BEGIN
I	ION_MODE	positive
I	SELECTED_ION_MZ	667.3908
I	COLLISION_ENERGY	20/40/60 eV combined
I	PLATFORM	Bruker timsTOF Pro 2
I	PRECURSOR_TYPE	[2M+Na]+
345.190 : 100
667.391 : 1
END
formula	C16H26N4O3
precursor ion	C32H52N8NaO6+
fragments	345.190 C16H26N4NaO3+
